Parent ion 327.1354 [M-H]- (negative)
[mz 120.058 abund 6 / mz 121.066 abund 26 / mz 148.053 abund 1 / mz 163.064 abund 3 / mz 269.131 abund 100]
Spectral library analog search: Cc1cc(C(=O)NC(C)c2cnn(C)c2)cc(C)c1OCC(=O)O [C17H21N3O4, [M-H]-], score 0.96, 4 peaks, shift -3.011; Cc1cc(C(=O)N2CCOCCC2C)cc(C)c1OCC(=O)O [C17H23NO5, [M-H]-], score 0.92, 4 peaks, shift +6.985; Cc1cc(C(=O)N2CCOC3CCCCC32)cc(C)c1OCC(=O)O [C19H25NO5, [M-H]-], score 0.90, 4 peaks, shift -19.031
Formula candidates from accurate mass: C18H20N2O4 (+1.1 ppm), C14H27F2O2PS (-3.3 ppm), C15H27ClF2OS (-3.8 ppm); 52 CHNOPSFCl formulas within 10 ppm
Which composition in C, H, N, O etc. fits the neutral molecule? C18H20N2O4
Give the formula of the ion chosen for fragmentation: C18H19N2O4-
Label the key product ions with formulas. 269.131 C16H17N2O2-, 121.066 C8H9O-, 120.058 C8H8O-
Neutral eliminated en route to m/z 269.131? C2H2O2
Propose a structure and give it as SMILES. c1(C)cc(C(=O)NC(C)c2cccnc2)cc(C)c1OCC(=O)O
Instrument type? Bruker timsTOF Pro 2
Which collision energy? stepped 20/40/60 eV
CCS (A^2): 181.5
